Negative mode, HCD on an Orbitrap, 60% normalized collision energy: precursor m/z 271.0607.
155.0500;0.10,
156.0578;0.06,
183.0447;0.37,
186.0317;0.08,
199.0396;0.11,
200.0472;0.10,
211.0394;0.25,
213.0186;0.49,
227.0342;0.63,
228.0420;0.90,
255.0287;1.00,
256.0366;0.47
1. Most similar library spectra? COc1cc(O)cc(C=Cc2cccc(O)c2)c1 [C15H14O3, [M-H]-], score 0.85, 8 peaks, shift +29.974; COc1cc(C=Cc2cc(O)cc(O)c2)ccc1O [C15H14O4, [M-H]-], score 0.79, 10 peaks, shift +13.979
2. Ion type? [M-H]-
3. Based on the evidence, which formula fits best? C15H12O5
4. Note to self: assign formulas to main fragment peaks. 256.0366 C14H8O5-; 255.0287 C14H7O5-; 228.0420 C13H8O4-; 227.0342 C13H7O4-; 213.0186 C12H5O4-
5. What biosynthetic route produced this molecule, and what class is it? Shikimates and Phenylpropanoids > Coumarins
6. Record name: Alternariol monomethyl ether
7. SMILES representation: O=c1oc2cc(O)cc(C)c2c2cc(OC)cc(O)c12
8. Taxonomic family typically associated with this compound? Pleosporaceae
